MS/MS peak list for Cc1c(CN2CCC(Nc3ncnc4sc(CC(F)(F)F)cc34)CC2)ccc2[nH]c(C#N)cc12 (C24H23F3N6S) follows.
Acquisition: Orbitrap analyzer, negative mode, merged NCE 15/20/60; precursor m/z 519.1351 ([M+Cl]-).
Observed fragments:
ABUNDANT: 295.0822, 315.0885, 443.1450 [C24H20FN6S-], 463.1503 [C24H21F2N6S-], 483.1572 [C24H22F3N6S-].
